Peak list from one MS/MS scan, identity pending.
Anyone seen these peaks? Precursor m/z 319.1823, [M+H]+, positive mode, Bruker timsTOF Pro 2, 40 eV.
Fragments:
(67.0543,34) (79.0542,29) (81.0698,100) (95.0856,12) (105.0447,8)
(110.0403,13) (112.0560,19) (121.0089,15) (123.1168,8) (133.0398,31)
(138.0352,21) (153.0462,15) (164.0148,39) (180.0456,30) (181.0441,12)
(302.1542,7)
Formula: C18H23FN2O2
Smiles: NC(=O)c1cc(NC(=O)CC(C2CCC2)C2CCC2)ccc1F
